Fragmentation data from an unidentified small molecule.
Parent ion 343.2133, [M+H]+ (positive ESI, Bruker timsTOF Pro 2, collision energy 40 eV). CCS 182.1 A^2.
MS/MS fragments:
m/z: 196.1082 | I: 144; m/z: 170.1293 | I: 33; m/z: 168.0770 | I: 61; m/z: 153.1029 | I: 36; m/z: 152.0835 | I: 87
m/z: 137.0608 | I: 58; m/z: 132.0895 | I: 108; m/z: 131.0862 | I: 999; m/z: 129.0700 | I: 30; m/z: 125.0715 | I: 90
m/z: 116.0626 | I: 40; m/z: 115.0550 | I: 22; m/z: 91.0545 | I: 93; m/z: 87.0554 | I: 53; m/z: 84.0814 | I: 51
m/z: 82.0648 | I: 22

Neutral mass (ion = [M+H]+): 343.2133 - 1.0073 = 342.2060 Da.
Formula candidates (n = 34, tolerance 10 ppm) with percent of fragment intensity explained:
C19H26N4O2 +1.3 ppm, 99%
C16H27FN4O3 -2.0 ppm, 96%
C17H31N2O3P -3.5 ppm, 84%
C12H23FN10O +5.8 ppm, 82%
C16H30N4O2S -8.5 ppm, 96%
Tie-break: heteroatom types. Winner C19H26N4O2 (+1.3 ppm, RDBE 9); runner-up C16H27FN4O3 needs more element kinds.
Formulas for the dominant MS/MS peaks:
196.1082 C9H14N3O2+, loss of C10H13N
168.0770 C7H10N3O2+, loss of C12H17N
152.0835 C7H10N3O+, loss of C12H17NO
131.0862 C10H11+, loss of C9H16N4O2
125.0715 C6H9N2O+, loss of C13H18N2O
116.0626 C9H8+, loss of C10H19N4O2
91.0545 C7H7+, loss of C12H20N4O2; benzyl/tropylium
87.0554 C3H7N2O+, loss of C16H20N2O
84.0814 C5H10N+, loss of C14H17N3O2; tetrahydropyridinium (piperidine type)
Conclusion: N-[(2,3-dihydro-1H-inden-5-yl)methyl]-4-(2-oxoimidazolidin-1-yl)piperidine-1-carboxamide, C19H26N4O2, O=C(NCc1ccc2c(c1)CCC2)N1CCC(N2CCNC2=O)CC1.
